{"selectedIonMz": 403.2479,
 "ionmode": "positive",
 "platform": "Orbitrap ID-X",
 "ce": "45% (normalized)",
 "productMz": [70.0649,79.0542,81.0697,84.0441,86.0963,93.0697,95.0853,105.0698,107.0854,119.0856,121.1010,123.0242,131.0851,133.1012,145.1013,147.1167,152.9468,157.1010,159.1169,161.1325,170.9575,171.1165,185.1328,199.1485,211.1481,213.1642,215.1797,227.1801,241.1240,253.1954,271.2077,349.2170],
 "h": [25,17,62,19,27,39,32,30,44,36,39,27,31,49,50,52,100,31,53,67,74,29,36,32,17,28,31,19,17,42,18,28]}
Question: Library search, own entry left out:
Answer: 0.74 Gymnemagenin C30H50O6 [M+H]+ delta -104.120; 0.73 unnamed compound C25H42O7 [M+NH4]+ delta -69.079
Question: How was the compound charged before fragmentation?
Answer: [M+H]+
Question: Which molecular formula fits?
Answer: C24H34O5
Question: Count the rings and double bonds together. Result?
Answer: 8
Question: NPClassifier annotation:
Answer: Terpenoids / Steroids
Question: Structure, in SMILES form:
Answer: CC12CCC(O)CC1(O)CCC1C2CCC2(C)C(c3ccc(=O)oc3)CCC12O
Question: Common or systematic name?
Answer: Telocinobufagin
Question: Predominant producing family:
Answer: Bufonidae
